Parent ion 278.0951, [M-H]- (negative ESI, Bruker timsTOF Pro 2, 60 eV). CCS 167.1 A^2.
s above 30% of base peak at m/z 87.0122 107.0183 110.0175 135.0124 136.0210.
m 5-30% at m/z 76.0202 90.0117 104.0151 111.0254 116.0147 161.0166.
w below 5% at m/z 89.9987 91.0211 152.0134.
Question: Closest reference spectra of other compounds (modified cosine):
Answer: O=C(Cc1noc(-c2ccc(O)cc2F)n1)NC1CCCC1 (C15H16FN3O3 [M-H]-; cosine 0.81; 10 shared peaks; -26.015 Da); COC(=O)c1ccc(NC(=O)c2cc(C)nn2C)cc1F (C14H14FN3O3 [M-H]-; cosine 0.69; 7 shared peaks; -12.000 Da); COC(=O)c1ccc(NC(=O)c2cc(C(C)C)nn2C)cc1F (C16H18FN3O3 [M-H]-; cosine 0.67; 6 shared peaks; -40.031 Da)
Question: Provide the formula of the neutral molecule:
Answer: C13H14FN3O3
Question: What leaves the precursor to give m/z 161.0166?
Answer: C5H11NO2
Question: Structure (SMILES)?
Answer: CC(=O)NC(C)(C)c1noc(-c2ccc(O)cc2F)n1
